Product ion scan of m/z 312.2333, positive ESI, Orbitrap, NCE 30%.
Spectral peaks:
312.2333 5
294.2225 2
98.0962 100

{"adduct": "[M+H]+", "candidate_formulas": "C18H30FNO2 (-0.1 ppm), C13H31ClFN5 (+2.6 ppm), C21H29NO (+3.6 ppm); 6 CHNOPSFCl formulas within 5 ppm", "formula": "C21H29NO", "class": "Organonitrogen compounds / Amines", "name": "biperiden", "smiles": "OC(CCN1CCCCC1)(c1ccccc1)C1CC2C=CC1C2"}
